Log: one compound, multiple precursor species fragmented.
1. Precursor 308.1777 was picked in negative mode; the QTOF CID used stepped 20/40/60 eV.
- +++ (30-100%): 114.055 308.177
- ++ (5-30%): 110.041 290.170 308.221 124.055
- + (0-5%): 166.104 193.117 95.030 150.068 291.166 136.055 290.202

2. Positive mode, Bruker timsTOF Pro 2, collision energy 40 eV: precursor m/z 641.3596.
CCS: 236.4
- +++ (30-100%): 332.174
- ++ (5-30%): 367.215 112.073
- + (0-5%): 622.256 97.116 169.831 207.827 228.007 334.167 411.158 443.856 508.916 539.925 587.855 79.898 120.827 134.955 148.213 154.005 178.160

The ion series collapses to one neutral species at 309.1850 from 308.1777 as [M-H]-, 309.1852 from 641.3596 as [2M+Na]+.
- Which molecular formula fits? C16H24FN3O2
- Peak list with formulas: from the [M-H]- precursor, 290.170 C16H21FN3O-, 193.117 C11H14FN2-, 166.104 C10H13FN-, 114.055 C5H8NO2-, 110.041 C6H5FN-
- Assigned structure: CCC(CO)NC(=O)NC1CCCN(c2cccc(F)c2)C1
